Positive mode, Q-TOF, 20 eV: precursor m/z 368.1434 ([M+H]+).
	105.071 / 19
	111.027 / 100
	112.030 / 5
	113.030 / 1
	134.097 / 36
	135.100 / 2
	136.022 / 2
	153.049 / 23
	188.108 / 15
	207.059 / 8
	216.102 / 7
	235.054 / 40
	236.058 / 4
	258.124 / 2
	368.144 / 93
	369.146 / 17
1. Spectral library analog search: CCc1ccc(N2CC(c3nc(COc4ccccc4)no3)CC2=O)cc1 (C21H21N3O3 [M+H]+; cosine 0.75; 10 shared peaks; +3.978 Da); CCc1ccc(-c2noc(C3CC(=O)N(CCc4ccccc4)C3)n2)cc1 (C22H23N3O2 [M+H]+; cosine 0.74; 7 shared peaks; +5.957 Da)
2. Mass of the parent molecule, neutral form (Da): 367.1354
3. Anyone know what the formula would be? C20H21N3O2S
4. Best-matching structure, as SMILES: Cc1ccc(Cc2noc(C3CC(=O)N(CCc4ccccc4)C3)n2)s1
